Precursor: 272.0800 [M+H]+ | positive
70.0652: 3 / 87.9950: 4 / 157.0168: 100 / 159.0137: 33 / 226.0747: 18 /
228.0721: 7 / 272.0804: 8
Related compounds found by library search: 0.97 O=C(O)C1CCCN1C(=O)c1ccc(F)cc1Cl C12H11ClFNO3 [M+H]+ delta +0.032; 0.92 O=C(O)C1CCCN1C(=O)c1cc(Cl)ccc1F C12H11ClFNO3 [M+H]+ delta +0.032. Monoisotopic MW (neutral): 271.0724. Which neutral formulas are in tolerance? C11H14ClN3O3 (+1.3 ppm), C9H16ClF2N3S (+2.1 ppm), C7H12F3N5OS (+4.6 ppm); 26 CHNOPSFCl formulas within 10 ppm. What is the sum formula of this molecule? C11H14ClN3O3. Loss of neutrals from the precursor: CH2O2 (formic acid (or H2O + CO)) to 226.0747. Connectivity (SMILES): Cc1c(Cl)c(C(=O)N2CCCC2C(=O)O)nn1C. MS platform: Bruker timsTOF Pro 2. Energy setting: stepped 20/40/60 eV. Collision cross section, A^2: 153.6.
